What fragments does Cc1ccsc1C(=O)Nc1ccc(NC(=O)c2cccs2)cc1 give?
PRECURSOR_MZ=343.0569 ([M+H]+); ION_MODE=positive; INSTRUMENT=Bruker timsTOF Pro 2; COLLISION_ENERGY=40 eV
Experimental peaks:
mz;I;ion
97.0107;5;C5H5S+
99.0265;5;C5H7S+
110.9903;29;C5H3OS+
125.0061;100;C6H5OS+
127.0022;6;
Ion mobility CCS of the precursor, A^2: 187.4
